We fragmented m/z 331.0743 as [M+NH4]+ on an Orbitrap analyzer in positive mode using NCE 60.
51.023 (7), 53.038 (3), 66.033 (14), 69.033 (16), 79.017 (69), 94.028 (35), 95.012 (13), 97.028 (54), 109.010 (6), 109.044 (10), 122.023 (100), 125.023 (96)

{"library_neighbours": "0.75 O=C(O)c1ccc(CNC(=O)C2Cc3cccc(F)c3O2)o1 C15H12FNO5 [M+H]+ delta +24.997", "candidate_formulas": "C10H10F3NO7 (-1.5 ppm), C9H5F6N5O (+2.1 ppm), C10H14Cl2FN3O3 (+2.7 ppm), C7H10F3N7S2 (+4.3 ppm), C13H12FNO5S (-4.9 ppm); 34 CHNOPSFCl formulas within 5 ppm", "formula": "C13H12FNO5S", "fragments": "125.023 C6H5O3+, 122.023 C6H4NO2+, 97.028 C5H5O2+, 95.012 C5H3O2+, 94.028 C5H4NO+, 79.017 C5H3O+, 69.033 C4H5O+, 66.033 C4H4N+", "smiles": "Cc1cc(F)ccc1S(=O)(=O)NCc1ccc(C(=O)O)o1"}
